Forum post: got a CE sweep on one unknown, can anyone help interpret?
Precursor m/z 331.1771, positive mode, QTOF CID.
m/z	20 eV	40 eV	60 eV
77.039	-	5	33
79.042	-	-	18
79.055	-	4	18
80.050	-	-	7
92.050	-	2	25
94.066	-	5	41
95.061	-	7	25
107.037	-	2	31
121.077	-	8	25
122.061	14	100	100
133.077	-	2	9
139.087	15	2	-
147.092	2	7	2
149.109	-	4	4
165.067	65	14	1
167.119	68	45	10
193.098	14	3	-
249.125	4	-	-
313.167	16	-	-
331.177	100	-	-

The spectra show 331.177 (C17H23N4O3+) as the strongest signal at low energy, with 122.061 (C7H8NO+) taking its place at high energy.
{"adduct": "[M+H]+", "fragments": "313.167 C17H21N4O2+; 193.098 C10H13N2O2+; 167.119 C9H15N2O+; 165.067 C8H9N2O2+; 139.087 C7H11N2O+; 122.061 C7H8NO+; 121.077 C7H9N2+; 95.061 C5H7N2+", "formula": "C17H22N4O3", "name": "(2R,3R)-N-[(6-methoxypyridin-2-yl)methyl]-2-(1-methyl-1H-pyrazol-5-yl)oxane-3-carboxamide", "smiles": "C1(c2ccnn2C)OCCCC1C(=O)NCc1cccc(OC)n1"}
